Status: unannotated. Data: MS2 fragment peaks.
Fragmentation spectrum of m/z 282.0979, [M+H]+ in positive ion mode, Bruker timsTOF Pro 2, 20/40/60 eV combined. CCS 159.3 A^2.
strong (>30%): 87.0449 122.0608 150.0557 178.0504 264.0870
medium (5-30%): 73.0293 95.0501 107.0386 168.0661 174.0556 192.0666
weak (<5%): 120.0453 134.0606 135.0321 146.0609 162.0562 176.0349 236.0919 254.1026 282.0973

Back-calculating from [M+H]+, 282.0979 - 1.0073 yields a neutral mass of 281.0906 Da.
The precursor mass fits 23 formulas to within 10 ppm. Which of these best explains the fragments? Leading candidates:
C14H11N5O2 -2.3 ppm, 71%
C13H15NO6 +2.4 ppm, 99%
C11H12FN5O3 -6.4 ppm, 72%
C14H16FNO2S +7.3 ppm, 81%
C12H16N3O3P -8.2 ppm, 71%
Result: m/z 178.0504 explained (C9H8NO3+, C13H15NO6); not explained (C14H16FNO2S).
Looks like C13H15NO6 is the answer: fragments fit, +2.4 ppm, RDBE 7.
How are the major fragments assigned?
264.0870 C13H14NO5+, loss of water (H2O)
178.0504 C9H8NO3+, loss of C4H8O3
150.0557 C8H8NO2+, loss of C5H8O4
122.0608 C7H8NO+, loss of C6H8O5
87.0449 C4H7O2+, loss of C9H9NO4
Bond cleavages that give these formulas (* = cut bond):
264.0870 *C(=O)c1cc(OC)ccc1NC(=O)C1COCCO1
178.0504 *C(=O)Nc1ccc(OC)cc1C(*)=O
122.0608 *Nc1ccc(OC)cc1*
87.0449 *C1COCCO1
Assigned: 2-(1,4-dioxane-2-amido)-5-methoxybenzoic acid / C13H15NO6 / COc1ccc(NC(=O)C2COCCO2)c(C(=O)O)c1
